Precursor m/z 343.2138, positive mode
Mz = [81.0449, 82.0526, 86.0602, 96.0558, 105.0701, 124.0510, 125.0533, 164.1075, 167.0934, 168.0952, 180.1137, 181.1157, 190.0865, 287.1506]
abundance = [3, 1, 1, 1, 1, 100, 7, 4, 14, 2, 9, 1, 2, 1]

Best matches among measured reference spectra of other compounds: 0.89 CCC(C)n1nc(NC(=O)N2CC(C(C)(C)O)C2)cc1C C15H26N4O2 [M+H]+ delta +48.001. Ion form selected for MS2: [M+H]+. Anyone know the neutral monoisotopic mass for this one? 342.2056. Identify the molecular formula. C19H26N4O2. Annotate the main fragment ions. 180.1137 C9H14N3O+, 167.0934 C7H11N4O+, 164.1075 C10H14NO+, 124.0510 C5H6N3O+, 81.0449 C4H5N2+. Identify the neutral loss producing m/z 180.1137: C10H13NO. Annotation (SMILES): CCC(C)n1ncc(NC(=O)N2CCOCC2c2ccccc2)c1C. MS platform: Bruker timsTOF Pro 2. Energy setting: 40 eV. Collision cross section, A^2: 185.7.
